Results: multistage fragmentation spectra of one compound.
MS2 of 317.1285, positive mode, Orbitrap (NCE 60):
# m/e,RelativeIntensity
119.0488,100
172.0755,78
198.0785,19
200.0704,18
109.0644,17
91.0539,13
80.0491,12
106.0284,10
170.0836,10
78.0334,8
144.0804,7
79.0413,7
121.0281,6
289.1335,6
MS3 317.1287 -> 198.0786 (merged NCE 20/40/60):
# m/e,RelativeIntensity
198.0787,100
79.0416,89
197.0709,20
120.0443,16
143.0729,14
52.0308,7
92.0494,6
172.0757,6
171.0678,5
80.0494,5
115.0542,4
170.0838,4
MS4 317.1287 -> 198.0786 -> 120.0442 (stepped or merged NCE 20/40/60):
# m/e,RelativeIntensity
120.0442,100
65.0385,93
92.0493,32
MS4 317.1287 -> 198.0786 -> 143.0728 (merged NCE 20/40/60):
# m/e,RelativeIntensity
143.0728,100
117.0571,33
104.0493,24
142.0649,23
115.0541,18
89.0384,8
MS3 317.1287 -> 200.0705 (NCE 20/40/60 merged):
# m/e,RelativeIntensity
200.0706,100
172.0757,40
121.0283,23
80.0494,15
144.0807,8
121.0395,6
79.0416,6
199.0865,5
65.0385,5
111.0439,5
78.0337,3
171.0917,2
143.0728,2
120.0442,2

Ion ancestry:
C20H17N2O2+ -(C8H7O)-> C12H10N2O+ -(C5H4N)-> C7H6NO+
C20H17N2O2+ -(C8H7O)-> C12H10N2O+ -(C2HNO)-> C10H9N+
How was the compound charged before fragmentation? [M+H]+
Composition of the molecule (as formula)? C20H16N2O2
Translate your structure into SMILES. c1(NC(=O)c2cccc(C)c2)ccc(C(=O)c2ccncc2)cc1
